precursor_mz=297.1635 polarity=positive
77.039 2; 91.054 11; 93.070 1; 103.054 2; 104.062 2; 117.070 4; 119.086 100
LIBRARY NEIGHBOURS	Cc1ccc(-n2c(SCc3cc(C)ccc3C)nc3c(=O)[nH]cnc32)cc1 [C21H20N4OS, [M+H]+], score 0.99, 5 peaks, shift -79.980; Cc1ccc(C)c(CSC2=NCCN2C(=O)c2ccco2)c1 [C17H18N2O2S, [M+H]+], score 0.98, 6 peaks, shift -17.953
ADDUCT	[M+H]+
FORMULA	C15H24N2O2S
FRAGMENTS	119.086 C9H11+; 117.070 C9H9+; 91.054 C7H7+
DIAGNOSTIC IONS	91.054 = benzyl/tropylium
RDBE	5
SMILES	Cc1cccc(CN2CCC(NS(C)(=O)=O)CC2)c1C
INSTRUMENT	Bruker timsTOF Pro 2
COLLISION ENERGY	40 eV
CCS	167.9
